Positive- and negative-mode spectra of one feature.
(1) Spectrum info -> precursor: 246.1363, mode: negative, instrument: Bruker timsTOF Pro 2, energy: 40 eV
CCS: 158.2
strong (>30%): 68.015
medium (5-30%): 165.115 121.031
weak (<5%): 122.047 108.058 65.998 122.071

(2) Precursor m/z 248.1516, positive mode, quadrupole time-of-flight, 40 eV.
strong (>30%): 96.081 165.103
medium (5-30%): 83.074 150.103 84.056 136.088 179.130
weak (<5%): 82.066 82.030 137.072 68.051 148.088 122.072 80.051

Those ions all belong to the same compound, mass 247.1436 from 246.1363 as [M-H]-, 247.1443 from 248.1516 as [M+H]+.
1. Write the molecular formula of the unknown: C12H17N5O
2. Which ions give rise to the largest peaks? from the [M+H]+ precursor, 165.103 C9H13N2O+, 150.103 C8H12N3+, 96.081 C6H10N+, 84.056 C3H6N3+, 83.074 C5H9N+
3. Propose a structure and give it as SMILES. Cc1nc(C2CCCCN2Cc2ccon2)n[nH]1
